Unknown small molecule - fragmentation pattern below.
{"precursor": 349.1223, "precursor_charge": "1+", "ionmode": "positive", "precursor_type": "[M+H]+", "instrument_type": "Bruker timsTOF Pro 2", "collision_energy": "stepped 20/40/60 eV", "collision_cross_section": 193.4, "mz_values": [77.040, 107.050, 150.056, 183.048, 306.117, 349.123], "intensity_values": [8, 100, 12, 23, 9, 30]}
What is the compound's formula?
C17H20N2O4S
Top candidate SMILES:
CCS(=O)(=O)c1ccc(CNC(=O)c2coc(CC3CC3)n2)cc1
